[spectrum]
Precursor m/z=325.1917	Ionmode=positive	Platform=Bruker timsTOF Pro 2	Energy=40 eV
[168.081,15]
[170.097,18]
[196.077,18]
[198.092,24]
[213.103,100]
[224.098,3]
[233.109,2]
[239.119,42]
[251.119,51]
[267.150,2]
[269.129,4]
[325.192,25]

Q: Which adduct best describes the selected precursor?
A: [M+H]+
Q: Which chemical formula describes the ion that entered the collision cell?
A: C20H25N2O2+
Q: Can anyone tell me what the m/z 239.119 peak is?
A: C15H15N2O+
Q: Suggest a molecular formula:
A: C20H24N2O2
Q: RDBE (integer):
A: 10
Q: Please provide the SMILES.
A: Cc1ccc(-c2cncc(C(=O)NC3CCOC(C)(C)C3)c2)cc1
